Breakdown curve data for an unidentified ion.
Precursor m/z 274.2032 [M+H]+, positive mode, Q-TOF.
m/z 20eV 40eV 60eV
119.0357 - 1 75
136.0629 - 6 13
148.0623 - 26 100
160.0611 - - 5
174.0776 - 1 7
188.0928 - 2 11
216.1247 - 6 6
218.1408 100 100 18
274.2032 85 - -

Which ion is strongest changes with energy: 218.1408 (C11H16N5+) at the low end, 148.0623 (C6H6N5+) at the high end.
Which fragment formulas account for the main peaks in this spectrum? 218.1408 C11H16N5+, 188.0928 C9H10N5+, 148.0623 C6H6N5+, 119.0357 C5H3N4+
Which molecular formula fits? C15H23N5
Which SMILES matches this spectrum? CC1CCN(c2ncnc3c2cnn3C(C)(C)C)CC1
Proper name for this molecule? 1-{1-tert-butyl-1H-pyrazolo[3,4-d]pyrimidin-4-yl}-4-methylpiperidine
